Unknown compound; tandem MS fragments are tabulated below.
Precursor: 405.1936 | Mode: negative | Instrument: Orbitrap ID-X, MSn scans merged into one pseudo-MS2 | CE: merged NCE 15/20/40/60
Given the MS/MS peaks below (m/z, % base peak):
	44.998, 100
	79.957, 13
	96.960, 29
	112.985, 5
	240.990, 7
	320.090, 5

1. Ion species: [M+HCOO]-
2. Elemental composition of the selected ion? C20H26FN4O4-
3. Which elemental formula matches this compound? C19H25FN4O2
4. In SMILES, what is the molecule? CC(C)C(=O)NCC1CCCN(Cc2nc(-c3ccc(F)cc3)no2)C1
